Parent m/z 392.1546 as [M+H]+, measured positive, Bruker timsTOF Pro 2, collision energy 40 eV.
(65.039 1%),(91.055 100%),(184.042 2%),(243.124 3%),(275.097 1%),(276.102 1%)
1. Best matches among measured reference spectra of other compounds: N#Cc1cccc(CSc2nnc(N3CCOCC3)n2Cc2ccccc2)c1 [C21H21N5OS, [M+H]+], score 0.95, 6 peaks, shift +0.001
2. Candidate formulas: C21H21N5OS (+1.6 ppm), C13H25N7O3S2 (+3.3 ppm), C17H21N5O6 (-4.8 ppm), C10H27ClFN9S2 (-7.7 ppm); 109 CHNOPSFCl formulas within 10 ppm
3. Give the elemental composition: C21H21N5OS
4. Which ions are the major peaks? 91.055 C7H7+
5. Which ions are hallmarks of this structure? 91.055 = benzyl/tropylium
6. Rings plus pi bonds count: 14
7. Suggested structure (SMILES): N#Cc1ccc(CSc2nnc(N3CCOCC3)n2Cc2ccccc2)cc1
8. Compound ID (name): 4-({[4-benzyl-5-(morpholin-4-yl)-4H-1,2,4-triazol-3-yl]sulfanyl}methyl)benzonitrile
